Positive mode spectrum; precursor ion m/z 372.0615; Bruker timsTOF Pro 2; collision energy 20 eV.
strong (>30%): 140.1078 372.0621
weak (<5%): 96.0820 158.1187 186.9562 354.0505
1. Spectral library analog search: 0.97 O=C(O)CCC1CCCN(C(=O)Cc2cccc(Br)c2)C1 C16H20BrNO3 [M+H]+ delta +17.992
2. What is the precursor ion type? [M+H]+
3. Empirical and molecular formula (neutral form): C16H19BrFNO3
4. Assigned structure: O=C(O)CCC1CCCN(C(=O)Cc2ccc(F)c(Br)c2)C1
